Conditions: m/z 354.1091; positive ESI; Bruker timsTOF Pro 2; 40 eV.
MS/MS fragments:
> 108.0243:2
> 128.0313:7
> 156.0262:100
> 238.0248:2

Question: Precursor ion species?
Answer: [M+H]+
Question: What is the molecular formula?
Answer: C16H17F2N3O2S
Question: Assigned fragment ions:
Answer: 156.0262 C7H4F2NO+; 128.0313 C6H4F2N+
Question: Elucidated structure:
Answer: CC(C)(C)CC(=O)Nc1c(F)cc(C(=O)Nc2nccs2)cc1F
